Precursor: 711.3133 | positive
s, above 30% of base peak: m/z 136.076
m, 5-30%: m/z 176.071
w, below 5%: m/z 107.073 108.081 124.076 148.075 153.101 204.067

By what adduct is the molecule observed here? [2M+H]+. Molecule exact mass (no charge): 355.1532. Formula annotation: C19H21N3O4. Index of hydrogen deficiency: 11. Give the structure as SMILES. Cc1cc(C)c(CNC(=O)CN2C(=O)C(C)Oc3ccccc32)c(=O)[nH]1. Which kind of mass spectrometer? Bruker timsTOF Pro 2. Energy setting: 60 eV. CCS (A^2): 251.8.
